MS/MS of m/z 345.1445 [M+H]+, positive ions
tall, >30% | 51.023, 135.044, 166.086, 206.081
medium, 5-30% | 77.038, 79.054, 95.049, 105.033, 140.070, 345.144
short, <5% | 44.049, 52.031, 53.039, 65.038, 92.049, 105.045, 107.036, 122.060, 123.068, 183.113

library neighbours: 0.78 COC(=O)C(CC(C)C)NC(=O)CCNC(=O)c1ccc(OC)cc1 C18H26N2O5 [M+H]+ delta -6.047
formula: C18H20N2O5
diagnostic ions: 135.044 = methylenedioxybenzyl or methoxybenzoyl; 77.038 = phenyl
groups: amide, methoxy, benzene ring, pyridine
name: 2-(benzo[d][1,3]dioxol-5-yl)-N-(2-(4-methoxy-6-methyl-2-oxopyridin-1(2H)-yl)ethyl)acetamide
smiles: c1(OC)cc(C)n(CCNC(=O)Cc2ccc3c(c2)OCO3)c(=O)c1
instrument: Orbitrap ID-X, MSn scans merged into one pseudo-MS2
collision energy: stepped or merged NCE 20/30/40/60
